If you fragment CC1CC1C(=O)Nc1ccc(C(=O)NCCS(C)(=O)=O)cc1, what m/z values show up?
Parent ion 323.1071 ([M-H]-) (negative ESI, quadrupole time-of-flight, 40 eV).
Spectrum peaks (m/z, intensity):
tall (>30%): m/z 78.986 / 92.051 / 131.061 / 135.057 / 161.072 / 213.104 / 217.099 / 243.115
medium (5-30%): m/z 63.963 / 173.085 / 187.099 / 199.088
CCS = 186.3
